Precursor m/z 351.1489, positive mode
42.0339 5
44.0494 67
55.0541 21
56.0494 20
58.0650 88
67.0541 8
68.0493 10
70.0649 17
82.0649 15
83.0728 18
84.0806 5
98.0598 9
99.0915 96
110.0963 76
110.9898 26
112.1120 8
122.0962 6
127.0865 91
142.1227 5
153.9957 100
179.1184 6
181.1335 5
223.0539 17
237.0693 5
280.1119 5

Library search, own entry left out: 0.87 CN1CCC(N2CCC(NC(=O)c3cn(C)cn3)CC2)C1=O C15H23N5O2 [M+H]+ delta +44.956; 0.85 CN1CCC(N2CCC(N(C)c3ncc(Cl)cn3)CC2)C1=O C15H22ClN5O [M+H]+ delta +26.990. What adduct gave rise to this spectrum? [M+H]+. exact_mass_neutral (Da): 350.1413. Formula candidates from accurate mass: C16H28ClO4P (+0.7 ppm), C16H22N4O3S (+1.0 ppm), C13H20F6N2O2 (-3.6 ppm), C10H23N8O2PS (+4.0 ppm); 35 CHNOPSFCl formulas within 5 ppm. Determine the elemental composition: C16H22N4O3S. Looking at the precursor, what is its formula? C16H23N4O3S+. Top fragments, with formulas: 153.9957 C6H4NO2S+; 127.0865 C6H11N2O+; 99.0915 C5H11N2+. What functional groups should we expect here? amide; lactam; tertiary amine; piperidine; thiophene. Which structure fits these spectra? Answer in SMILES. CN1CCC(N2CCC(NC(=O)c3ccc(C(N)=O)s3)CC2)C1=O. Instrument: Orbitrap ID-X. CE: 60% (normalized).
